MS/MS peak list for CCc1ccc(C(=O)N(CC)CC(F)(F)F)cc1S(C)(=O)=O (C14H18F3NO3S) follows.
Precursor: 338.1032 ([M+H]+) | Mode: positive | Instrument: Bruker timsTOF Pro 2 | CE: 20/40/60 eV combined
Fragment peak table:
338.1050:100 211.0441:50 104.0626:6 106.0107:6 103.0552:5 126.0172:5
CCS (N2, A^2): 174.0
